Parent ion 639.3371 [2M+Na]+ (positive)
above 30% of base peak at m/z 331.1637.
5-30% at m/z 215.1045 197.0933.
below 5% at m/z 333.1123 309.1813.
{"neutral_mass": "308.1736", "formula": "C16H24N2O4", "groups": "amide; imide; morpholine", "smiles": "C1CC(=O)N(CCC(=O)N2CCOCC23CCCCC3)C1=O", "instrument": "Bruker timsTOF Pro 2", "collision_energy": "40 eV", "ccs": "244.9"}
